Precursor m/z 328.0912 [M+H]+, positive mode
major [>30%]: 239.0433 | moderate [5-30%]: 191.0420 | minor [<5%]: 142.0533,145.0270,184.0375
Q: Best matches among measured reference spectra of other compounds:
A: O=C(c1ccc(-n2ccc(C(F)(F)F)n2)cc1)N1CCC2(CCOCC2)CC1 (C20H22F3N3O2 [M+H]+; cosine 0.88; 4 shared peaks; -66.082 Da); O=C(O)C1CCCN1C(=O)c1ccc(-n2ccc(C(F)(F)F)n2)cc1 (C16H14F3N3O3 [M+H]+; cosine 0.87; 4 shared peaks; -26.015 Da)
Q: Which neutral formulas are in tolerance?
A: C14H12F3N3O3 (+2.6 ppm), C11H13N5O7 (+7.4 ppm), C7H17F3N3O6P (+9.8 ppm); 71 CHNOPSFCl formulas within 10 ppm
Q: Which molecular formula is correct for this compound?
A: C14H12F3N3O3
Q: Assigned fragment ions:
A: 239.0433 C11H6F3N2O+, 191.0420 C10H5F2N2+
Q: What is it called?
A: (2R)-2-({1-[3-(trifluoromethyl)phenyl]-1H-pyrazol-3-yl}formamido)propanoic acid
Q: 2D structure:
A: CC(NC(=O)c1ccn(-c2cccc(C(F)(F)F)c2)n1)C(=O)O
Q: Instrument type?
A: Bruker timsTOF Pro 2
Q: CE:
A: 40 eV
Q: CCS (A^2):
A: 176.1
